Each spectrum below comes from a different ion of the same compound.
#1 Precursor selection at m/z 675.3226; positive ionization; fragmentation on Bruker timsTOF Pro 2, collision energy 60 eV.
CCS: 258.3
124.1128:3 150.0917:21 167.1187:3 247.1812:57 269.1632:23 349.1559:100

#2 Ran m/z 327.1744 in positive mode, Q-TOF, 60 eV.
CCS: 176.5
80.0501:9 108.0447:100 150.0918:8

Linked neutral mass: 326.1667 from 675.3226 as [2M+Na]+; 326.1671 from 327.1744 as [M+H]+
{"formula": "C16H26N2O3S", "fragments": "from the [2M+Na]+ precursor, 349.1559 C16H26N2NaO3S+, 269.1632 C15H22N2NaO+, 247.1812 C15H23N2O+, 150.0917 C9H12NO+, 124.1128 C8H14N+", "smiles": "Cc1c(C(=O)NC2CCCCC2S(C)(=O)=O)ccn1C(C)C"}
